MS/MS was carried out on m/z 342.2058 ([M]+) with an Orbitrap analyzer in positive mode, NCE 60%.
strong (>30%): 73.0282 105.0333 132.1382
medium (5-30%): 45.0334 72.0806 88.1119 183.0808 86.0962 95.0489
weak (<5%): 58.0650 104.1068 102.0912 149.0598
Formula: C21H28NO3+
Smiles: O(CC[N+](C)(CC)CC)C(=O)C(O)(c1ccccc1)c1ccccc1
Name: Methylbenactyzium
